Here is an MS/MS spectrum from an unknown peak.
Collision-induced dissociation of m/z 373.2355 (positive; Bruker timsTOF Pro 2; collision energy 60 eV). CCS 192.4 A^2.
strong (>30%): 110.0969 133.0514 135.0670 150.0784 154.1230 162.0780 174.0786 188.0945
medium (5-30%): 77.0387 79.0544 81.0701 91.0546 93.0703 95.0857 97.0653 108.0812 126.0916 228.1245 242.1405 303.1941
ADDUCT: [M+H]+
FORMULA: C19H28N6O2
SMILES: CC(C)C(=O)N1CC(CNc2ncnc3c2cnn3C)C2(CCOCC2)C1
